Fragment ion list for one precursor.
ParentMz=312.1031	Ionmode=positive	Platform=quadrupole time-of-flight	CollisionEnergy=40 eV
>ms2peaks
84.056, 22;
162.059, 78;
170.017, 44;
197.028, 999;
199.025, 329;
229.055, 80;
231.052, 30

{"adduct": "[M+H]+", "formula": "C13H15ClFN5O", "smiles": "COC1CC(c2nncn2C)N(c2ncc(Cl)cc2F)C1"}
